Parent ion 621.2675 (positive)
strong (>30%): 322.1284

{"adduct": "[2M+Na]+", "formula": "C15H17N5O2", "instrument": "Bruker timsTOF Pro 2", "collision_energy": "20/40/60 eV combined", "ccs": "239.1"}
